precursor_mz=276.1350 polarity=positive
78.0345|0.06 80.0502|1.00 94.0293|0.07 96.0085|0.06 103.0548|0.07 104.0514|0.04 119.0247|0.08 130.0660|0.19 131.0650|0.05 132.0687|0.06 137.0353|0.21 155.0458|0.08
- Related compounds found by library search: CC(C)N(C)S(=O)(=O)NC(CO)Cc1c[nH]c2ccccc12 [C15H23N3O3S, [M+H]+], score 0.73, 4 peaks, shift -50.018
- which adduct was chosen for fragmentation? [M+H]+
- Possible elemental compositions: C14H17N3O3 (+2.7 ppm), C8H19F2N3O5 (-5.6 ppm), C11H21N3O3S (-9.6 ppm); 17 CHNOPSFCl formulas within 10 ppm
- Chemical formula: C14H17N3O3
- Give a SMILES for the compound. CC1=C(C(=O)OC(C)C)C(c2cccnc2)NC(=O)N1
- Instrument: Bruker timsTOF Pro 2
- Energy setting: 60 eV
- Collision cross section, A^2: 168.1
